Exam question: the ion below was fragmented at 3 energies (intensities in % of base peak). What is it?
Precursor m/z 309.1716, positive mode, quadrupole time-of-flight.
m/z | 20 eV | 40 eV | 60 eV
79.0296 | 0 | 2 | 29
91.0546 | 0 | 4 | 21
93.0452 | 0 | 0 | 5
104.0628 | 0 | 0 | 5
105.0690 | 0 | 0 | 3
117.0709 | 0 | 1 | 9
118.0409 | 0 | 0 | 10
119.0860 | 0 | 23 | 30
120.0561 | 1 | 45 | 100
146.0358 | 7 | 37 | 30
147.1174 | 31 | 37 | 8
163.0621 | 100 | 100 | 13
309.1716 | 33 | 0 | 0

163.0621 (C7H7N4O+) rules the low-energy spectrum, and 120.0561 (C6H6N3+) rules the high-energy one.
ADDUCT: [M+H]+
FRAGMENTS: 163.0621 C7H7N4O+, 147.1174 C11H15+, 146.0358 C7H4N3O+, 120.0561 C6H6N3+, 119.0860 C9H11+, 118.0409 C6H4N3+, 91.0546 C7H7+
FORMULA: C18H20N4O
SMILES: CCc1ccc(C(C)(C)NC(=O)c2cn3cccnc3n2)cc1
